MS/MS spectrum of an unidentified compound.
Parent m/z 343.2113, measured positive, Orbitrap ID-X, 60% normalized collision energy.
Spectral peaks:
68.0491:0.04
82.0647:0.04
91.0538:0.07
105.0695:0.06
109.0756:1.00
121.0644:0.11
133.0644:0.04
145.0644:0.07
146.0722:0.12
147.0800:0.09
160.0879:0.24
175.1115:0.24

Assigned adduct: [M+H]+. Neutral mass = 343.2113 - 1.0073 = 342.2040 Da.
My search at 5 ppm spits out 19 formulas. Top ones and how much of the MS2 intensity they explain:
C12H23FN10O 0.0 ppm, 100%
C14H27ClN8 -2.0 ppm, 80%
C19H26N4O2 -4.5 ppm, 100%
Equal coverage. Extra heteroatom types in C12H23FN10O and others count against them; C19H26N4O2 stands (-4.5 ppm, RDBE 9).
Explained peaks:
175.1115 C12H15O+, loss of C7H12N4O
147.0800 C10H11O+, loss of C9H16N4O
145.0644 C10H9O+, loss of C9H18N4O
133.0644 C9H9O+, loss of C10H18N4O
121.0644 C8H9O+, loss of C11H18N4O
109.0756 C6H9N2+, loss of C13H18N2O2
105.0695 C8H9+, loss of C11H18N4O2
91.0538 C7H7+, loss of C12H20N4O2; benzyl/tropylium
68.0491 C4H6N+, loss of C15H21N3O2
Formula C19H26N4O2 - structure COc1cccc2c1CCCC(NC(=O)NCCc1cnn(C)c1)C2.
